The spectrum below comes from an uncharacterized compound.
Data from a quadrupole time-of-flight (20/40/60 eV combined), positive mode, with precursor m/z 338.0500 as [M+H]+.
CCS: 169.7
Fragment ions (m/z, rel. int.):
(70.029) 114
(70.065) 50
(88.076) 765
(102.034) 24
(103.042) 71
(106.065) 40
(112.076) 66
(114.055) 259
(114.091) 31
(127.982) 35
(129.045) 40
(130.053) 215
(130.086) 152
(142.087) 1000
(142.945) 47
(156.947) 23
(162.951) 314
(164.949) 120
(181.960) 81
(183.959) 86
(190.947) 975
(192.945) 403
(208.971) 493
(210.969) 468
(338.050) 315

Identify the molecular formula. C14H16BrN3O2. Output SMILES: N#Cc1cc(Br)ccc1NCCC(=O)N1CCOCC1.
